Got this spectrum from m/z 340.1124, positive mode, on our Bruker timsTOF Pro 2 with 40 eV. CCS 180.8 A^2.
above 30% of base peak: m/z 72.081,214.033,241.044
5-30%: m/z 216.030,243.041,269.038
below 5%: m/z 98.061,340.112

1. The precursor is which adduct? [M+H]+
2. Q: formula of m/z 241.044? C13H9N2OS+
3. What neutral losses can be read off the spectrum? C4H9N (pyrrolidine) to 269.038
4. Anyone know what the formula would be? C18H17N3O2S
5. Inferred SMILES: O=C(Cc1nc2scc(-c3ccccc3)c2c(=O)[nH]1)N1CCCC1
